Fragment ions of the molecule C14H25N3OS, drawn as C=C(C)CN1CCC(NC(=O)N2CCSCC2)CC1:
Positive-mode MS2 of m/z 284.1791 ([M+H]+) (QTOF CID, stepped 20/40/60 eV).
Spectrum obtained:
70.0294 2 C3H4NO+
82.0657 6 C5H8N+
84.0814 5 C5H10N+
87.0270 3 C4H7S+
104.0534 3 C4H10NS+
110.0970 2 C7H12N+
125.0713 13 C6H9N2O+
130.0325 14 C5H8NOS+
136.1127 3 C9H14N+
138.1282 29 C9H16N+
181.1344 100 C10H17N2O+
284.1802 91 C14H26N3OS+
CCS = 169.1
